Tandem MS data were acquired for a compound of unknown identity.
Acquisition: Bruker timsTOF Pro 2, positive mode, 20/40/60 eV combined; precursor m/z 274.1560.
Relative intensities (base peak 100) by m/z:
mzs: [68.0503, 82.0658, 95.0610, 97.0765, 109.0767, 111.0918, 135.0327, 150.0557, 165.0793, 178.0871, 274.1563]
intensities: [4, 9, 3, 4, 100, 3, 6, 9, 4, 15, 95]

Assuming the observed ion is [M+H]+, M is 274.1560 - 1.0073 = 273.1487 Da.
Mass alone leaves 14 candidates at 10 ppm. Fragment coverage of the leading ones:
C12H20FN3O3 -0.5 ppm, 77%
C8H19N9S +1.1 ppm, 78%
C15H19N3O2 +3.6 ppm, 92%
C15H19N3O2 (+3.6 ppm, RDBE 8) gives the best fit to the product ions.
Product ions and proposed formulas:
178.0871 C10H12NO2+, loss of C5H8N2
165.0793 C9H11NO2+, loss of C6H9N2
150.0557 C8H8NO2+, loss of C7H12N2
135.0327 C7H5NO2+, loss of C8H15N2
109.0767 C6H9N2+, loss of C9H11NO2
97.0765 C5H9N2+, loss of C10H11NO2
95.0610 C5H7N2+, loss of C10H13NO2
Annotation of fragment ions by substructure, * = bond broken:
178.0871 *CN1CCOc2ccc(OC)cc21
165.0793 *N1CCOc2ccc(OC)cc21
150.0557 *Oc1ccc2c(c1)N(*)CCO2
109.0767 *Cc1cn(C)nc1C
Compound: COc1ccc2c(c1)N(Cc1cn(C)nc1C)CCO2; Formula: C15H19N3O2
